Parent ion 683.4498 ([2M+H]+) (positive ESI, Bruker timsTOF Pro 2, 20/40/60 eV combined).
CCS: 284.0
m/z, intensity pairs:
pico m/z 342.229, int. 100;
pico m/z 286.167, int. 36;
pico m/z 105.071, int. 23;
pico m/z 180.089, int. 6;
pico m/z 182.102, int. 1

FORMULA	C19H27N5O
SMILES	n1c(C(=O)N2CCN(Cc3ccccc3C)CC2)ncn1C(C)(C)C
